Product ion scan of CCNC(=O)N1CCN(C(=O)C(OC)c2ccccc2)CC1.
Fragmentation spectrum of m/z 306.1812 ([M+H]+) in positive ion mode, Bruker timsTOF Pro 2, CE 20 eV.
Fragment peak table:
>30%	203.119, 246.161, 274.156
5-30%	175.124
<5%	229.098, 85.077
